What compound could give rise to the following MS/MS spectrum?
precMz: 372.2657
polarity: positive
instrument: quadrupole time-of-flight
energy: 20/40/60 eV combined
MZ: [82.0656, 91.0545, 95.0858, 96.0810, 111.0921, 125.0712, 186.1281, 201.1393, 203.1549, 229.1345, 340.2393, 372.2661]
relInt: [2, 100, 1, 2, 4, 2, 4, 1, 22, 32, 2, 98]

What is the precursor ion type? [M+H]+. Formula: C22H33N3O2. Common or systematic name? rac-(3aR,6aR)-1-benzyl-N-[(4-methoxycyclohexyl)methyl]-octahydropyrrolo[3,4-b]pyrrole-5-carboxamide. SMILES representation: COC1CCC(CNC(=O)N2CC3CCN(Cc4ccccc4)C3C2)CC1.
